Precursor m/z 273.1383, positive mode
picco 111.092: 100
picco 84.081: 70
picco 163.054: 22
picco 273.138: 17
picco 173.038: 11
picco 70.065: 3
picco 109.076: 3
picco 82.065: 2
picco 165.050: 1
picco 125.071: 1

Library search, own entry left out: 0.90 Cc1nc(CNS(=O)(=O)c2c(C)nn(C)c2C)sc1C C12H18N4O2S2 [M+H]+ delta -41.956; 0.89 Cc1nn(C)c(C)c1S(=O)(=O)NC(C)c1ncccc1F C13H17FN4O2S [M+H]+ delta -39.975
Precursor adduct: [M+H]+
Neutral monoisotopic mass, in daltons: 272.1307
Formulas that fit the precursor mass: C11H20N4O2S (+1.2 ppm), C8H19ClF2N6 (-6.4 ppm), C18H21Cl (-7.9 ppm); 17 CHNOPSFCl formulas within 10 ppm
Candidate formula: C11H20N4O2S
List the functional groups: secondary amine, sulfonamide, piperidine, pyrazole
Enter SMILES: C1(NS(=O)(=O)c2c(C)nn(C)c2C)CCCNC1
Which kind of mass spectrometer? Bruker timsTOF Pro 2
Which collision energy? 20/40/60 eV combined
Collision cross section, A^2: 162.4
